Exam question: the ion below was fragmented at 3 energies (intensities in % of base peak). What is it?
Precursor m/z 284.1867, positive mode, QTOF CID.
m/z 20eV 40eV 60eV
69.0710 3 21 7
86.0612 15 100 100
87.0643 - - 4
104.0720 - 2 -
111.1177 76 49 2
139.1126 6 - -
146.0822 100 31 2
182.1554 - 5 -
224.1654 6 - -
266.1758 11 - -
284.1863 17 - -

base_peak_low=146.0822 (C6H12NO3+); base_peak_high=86.0612 (C4H8NO+)
Q: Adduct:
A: [M+H]+
Q: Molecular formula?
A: C15H25NO4
Q: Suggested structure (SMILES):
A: CCC1CCC(C(=O)N2CCOCC2CC(=O)O)CC1
Q: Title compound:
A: 2-{4-[(1s,4r)-4-ethylcyclohexanecarbonyl]morpholin-3-yl}acetic acid
